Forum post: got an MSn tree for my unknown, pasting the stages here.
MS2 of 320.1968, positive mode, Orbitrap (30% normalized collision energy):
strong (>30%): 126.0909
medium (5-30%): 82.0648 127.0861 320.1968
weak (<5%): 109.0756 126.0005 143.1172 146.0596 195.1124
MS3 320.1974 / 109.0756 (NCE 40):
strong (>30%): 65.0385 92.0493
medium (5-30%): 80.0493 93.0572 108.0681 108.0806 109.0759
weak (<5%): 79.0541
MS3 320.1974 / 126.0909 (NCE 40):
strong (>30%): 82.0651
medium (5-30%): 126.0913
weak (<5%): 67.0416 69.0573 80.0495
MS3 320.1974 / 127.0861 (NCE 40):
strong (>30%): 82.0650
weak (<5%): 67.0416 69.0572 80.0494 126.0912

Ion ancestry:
C17H26N3O3+, minus C11H17NO3 gives C6H9N2+
C17H26N3O3+, minus C10H14N2O2 gives C7H12NO+
C17H26N3O3+, minus C11H15NO2 gives C6H11N2O+
ADDUCT: [M+H]+
FORMULA: C17H25N3O3
SMILES: COC(C)C(=O)Nc1cccc(NC(=O)CCC2CCNC2)c1
